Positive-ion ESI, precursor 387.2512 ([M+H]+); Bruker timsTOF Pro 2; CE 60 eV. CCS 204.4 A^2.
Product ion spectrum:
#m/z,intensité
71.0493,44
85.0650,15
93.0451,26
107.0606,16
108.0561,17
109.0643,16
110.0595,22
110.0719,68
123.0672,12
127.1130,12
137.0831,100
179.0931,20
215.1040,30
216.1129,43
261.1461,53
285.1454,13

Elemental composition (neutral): C20H30N6O2. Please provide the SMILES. CC(C)C1OCCCC1Nc1cc(N2CCOC(c3cnn(C)c3)C2)ncn1.
